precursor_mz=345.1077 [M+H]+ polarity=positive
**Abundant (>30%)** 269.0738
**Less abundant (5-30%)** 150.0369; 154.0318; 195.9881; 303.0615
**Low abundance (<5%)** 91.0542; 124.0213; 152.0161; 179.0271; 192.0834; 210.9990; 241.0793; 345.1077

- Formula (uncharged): C18H20N2OS2
- Assign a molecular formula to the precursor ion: C18H21N2OS2+
- Top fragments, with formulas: 303.0615 C15H15N2OS2+, 269.0738 C15H13N2OS+, 195.9881 C8H6NOS2+
- Which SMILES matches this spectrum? CCCSc1nc2sc(C)c(C)c2c(=O)n1-c1cccc(C)c1
- Instrument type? Orbitrap ID-X
- Collision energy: NCE 45%
